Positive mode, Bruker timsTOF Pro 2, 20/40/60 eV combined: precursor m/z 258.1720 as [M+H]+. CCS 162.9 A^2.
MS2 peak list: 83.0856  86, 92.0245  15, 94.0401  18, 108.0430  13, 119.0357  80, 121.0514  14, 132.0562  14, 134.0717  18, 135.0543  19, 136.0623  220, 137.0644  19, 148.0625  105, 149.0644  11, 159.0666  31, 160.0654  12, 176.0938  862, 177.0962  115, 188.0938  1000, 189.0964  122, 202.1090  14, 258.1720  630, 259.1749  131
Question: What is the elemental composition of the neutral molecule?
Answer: C14H19N5
Question: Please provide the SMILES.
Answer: CC1(C)CC1CNc1ncnc2c1ncn2C1CC1
